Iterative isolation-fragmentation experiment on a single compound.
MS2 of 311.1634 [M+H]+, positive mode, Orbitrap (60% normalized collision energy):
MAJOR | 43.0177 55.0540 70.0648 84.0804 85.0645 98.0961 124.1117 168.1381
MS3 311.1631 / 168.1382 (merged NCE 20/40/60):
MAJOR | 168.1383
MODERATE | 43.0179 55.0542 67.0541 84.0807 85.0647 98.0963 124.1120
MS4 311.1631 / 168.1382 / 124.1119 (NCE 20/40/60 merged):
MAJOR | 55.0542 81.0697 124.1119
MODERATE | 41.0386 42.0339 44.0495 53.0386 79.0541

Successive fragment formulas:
C15H24ClN4O+, minus C5H6ClN3 gives C10H18NO+, minus C2H4O gives C8H14N+
Question: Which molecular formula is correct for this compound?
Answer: C15H23ClN4O
Question: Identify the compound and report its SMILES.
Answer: CN(c1ncc(Cl)cn1)C1CCN(CC2CCCO2)CC1
